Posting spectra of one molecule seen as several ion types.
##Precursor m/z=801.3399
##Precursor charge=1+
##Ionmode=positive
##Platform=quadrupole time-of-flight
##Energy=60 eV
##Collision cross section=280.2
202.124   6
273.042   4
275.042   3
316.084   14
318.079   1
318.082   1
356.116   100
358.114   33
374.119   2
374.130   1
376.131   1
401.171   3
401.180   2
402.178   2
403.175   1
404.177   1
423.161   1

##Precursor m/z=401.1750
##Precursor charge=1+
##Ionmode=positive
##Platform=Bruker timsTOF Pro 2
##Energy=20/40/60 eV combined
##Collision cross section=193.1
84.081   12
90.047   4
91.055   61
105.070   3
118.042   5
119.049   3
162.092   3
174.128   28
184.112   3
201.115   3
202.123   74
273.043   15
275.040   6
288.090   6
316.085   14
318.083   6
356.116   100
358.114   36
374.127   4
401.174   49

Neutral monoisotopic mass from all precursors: 400.1663 from 801.3399 as [2M+H]+, 400.1677 from 401.1750 as [M+H]+.
- Which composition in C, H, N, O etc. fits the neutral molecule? C21H25ClN4O2
- Assign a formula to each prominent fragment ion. from the [M+H]+ precursor, 356.116 C19H19ClN3O2+, 273.043 C14H10ClN2O2+, 202.123 C13H16NO+, 174.128 C12H16N+, 91.055 C7H7+
- Resolved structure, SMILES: CN(C)C(=O)c1cnc(NCc2ccc(C(=O)N3CCCCC3)cc2)c(Cl)c1
- Common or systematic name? 5-chloro-N,N-dimethyl-6-({[4-(piperidine-1-carbonyl)phenyl]methyl}amino)pyridine-3-carboxamide
